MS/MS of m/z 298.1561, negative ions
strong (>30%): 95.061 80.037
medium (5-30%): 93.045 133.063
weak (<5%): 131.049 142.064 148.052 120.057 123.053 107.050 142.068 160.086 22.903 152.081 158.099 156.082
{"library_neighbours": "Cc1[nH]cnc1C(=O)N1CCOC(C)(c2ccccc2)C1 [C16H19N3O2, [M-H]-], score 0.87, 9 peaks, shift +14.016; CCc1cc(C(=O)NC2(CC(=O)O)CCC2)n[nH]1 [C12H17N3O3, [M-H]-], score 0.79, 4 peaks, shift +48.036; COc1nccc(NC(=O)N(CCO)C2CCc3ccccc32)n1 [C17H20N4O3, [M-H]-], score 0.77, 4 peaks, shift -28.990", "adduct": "[M-H]-", "candidate_formulas": "C17H21N3O2 (0.0 ppm), C8H23FN7O2P (-0.4 ppm), C11H27Cl2N5 (-3.3 ppm), C15H20F3N3 (+8.2 ppm), C9H22FN5O5 (+9.6 ppm); 24 CHNOPSFCl formulas within 10 ppm", "formula": "C17H21N3O2", "precursor_ion": "C17H20N3O2-", "groups": "amide; benzene ring; morpholine; imidazole", "smiles": "CCc1nc[nH]c1C(=O)N1CCOC(C)(c2ccccc2)C1", "instrument": "Bruker timsTOF Pro 2", "collision_energy": "60 eV", "ccs": "184.7"}
